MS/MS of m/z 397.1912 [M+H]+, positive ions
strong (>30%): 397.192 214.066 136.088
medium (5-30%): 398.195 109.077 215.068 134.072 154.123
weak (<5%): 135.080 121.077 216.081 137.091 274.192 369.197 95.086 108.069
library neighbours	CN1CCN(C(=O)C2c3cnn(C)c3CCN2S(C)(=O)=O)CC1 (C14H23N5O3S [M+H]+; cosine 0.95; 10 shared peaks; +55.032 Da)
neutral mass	396.1831
candidate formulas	C18H28N4O4S (+2.0 ppm), C13H28F4N4O3S (+5.3 ppm), C18H29ClN6S (-6.0 ppm), C21H30FO4P (-6.7 ppm), C18H33FO4S2 (+8.8 ppm); 92 CHNOPSFCl formulas within 10 ppm
formula	C18H28N4O4S
precursor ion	C18H29N4O4S+
fragments	154.123 C9H16NO+; 136.088 C7H10N3+; 135.080 C9H11O+; 134.072 C7H8N3+; 121.077 C7H9N2+; 109.077 C6H9N2+
rdbe	7
smiles	Cn1ncc2c1CCN(S(C)(=O)=O)C2C(=O)N1CCOCC2(CCCC2)C1
instrument	Bruker timsTOF Pro 2
collision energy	stepped 20/40/60 eV
ccs	193.9
